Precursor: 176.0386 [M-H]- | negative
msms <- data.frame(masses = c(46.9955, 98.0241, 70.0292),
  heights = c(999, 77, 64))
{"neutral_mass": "177.0460", "candidate_formulas": "C6H11NO3S (-0.5 ppm), C4H5F2N5O (-1.9 ppm), C7H4FN5 (+4.5 ppm)", "formula": "C6H11NO3S", "class": "Carboxylic acids and derivatives", "smiles": "CSCCC(NC=O)C(=O)O", "name": "N-formyl-L-methionine", "reported_from": "Phaseolus vulgaris, Caenorhabditis elegans", "instrument": "Orbitrap ID-X", "collision_energy": "NCE 60"}
